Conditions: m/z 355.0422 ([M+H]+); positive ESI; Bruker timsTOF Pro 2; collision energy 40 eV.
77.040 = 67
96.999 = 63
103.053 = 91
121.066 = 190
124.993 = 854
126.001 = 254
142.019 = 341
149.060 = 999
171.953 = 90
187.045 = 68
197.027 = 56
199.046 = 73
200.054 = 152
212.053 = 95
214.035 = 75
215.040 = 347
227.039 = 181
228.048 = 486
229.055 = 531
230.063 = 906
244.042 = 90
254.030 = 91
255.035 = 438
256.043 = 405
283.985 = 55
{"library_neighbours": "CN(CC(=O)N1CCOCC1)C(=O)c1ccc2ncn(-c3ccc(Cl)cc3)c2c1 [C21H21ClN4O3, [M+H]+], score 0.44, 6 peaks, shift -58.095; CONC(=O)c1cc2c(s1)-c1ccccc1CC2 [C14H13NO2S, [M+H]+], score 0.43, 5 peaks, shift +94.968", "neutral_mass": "354.0344", "formula": "C14H14N2O5S2", "fragments": "126.001 C5H4NOS+; 124.993 C5H3NOS+; 103.053 C8H7+", "smiles": "Cc1cc(C(=O)O)cc(S(=O)(=O)Nc2ccsc2C(N)=O)c1C"}
